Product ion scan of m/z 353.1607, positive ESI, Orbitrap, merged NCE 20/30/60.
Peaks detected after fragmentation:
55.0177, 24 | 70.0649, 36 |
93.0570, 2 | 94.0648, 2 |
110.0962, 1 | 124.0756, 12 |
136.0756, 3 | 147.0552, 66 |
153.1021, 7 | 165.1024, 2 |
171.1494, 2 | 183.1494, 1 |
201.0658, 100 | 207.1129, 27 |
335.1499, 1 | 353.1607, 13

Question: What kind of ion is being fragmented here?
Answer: [M+H]+
Question: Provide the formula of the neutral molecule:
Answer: C19H20N4O3
Question: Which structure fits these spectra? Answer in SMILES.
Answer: Cc1cc(C2CCCN2C(=O)CCn2cnc3ccccc3c2=O)no1
